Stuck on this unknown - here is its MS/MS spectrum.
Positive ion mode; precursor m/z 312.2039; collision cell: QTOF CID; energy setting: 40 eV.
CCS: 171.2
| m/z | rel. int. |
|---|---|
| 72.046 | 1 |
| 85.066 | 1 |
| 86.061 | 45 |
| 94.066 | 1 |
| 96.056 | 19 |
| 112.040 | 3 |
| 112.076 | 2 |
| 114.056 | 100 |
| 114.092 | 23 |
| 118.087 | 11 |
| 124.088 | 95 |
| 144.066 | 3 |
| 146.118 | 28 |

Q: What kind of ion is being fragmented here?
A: [M+H]+
Q: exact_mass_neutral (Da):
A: 311.1957
Q: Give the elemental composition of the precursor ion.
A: C14H26N5O3+
Q: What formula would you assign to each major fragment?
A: 124.088 C6H10N3+; 114.056 C5H8NO2+; 86.061 C4H8NO+
Q: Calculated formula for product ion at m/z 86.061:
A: C4H8NO+
Q: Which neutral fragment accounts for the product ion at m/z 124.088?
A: C8H16N2O3
Q: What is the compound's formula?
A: C14H25N5O3
Q: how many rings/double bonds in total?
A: 5
Q: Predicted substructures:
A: methoxy, urea, morpholine
Q: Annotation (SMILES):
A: C1(CCOC)COCCN1C(=O)NCc1nn(CC)nc1C
